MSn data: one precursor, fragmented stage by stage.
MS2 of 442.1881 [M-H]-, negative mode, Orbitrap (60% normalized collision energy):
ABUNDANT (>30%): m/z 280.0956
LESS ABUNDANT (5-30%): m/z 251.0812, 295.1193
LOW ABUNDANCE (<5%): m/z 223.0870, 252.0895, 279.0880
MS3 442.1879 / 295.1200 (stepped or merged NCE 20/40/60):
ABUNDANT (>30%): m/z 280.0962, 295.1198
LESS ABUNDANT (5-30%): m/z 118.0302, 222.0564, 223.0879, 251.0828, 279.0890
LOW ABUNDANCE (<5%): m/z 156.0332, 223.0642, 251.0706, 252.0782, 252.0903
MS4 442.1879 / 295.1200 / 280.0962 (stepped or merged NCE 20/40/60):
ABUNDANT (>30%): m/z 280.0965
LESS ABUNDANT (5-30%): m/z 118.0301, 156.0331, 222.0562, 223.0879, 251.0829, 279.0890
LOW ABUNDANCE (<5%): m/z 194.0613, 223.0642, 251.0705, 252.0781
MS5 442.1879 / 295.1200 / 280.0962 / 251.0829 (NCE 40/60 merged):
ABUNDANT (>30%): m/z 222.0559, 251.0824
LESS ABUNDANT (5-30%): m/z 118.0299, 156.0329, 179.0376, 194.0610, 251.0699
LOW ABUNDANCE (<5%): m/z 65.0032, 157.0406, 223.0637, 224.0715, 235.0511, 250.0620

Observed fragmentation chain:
C25H24N5O3-, minus C9H9NO gives C16H15N4O2-, minus CH3 gives C15H12N4O2-, minus HN2 gives C15H11N2O2-
FORMULA	C25H25N5O3
SMILES	COc1ccc(-c2cc3nc4c(c(=O)n3[nH]2)CCN(C(=O)Nc2ccc(C)cc2C)C4)cc1
